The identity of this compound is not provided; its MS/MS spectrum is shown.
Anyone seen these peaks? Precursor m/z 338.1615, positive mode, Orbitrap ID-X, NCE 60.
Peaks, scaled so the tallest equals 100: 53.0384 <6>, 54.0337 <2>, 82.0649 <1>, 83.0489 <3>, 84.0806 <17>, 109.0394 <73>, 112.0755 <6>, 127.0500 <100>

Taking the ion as [M+H]+, the neutral mass is 338.1615 - 1.0073 = 337.1542 Da.
Got 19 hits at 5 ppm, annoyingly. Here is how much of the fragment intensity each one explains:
C18H19N5O2 +1.0 ppm, 100%
C15H20FN5O3 -2.4 ppm, 100%
C10H23N7O4S +3.0 ppm, 100%
C16H24N3O3P -3.9 ppm, 100%
Fragment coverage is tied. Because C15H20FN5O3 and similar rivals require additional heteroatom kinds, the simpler C18H19N5O2 is chosen (+1.0 ppm; RDBE 12).
Taking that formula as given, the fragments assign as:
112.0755 C6H10NO+, loss of C12H10N4O
109.0394 C5H5N2O+, loss of C13H15N3O
84.0806 C5H10N+, loss of C13H10N4O2
53.0384 C4H5+, loss of C14H15N5O2
Bond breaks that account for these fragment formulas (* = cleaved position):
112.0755 *C(=O)N1CC(*)C(C)C1
109.0394 *C(=O)c1cc(C)[nH]n1
84.0806 *C1CN(*)CC1C
Everything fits Cc1cc(C(=O)N2CC(C)C(c3nc(-c4ccccc4)no3)C2)n[nH]1, a C18H19N5O2 molecule.
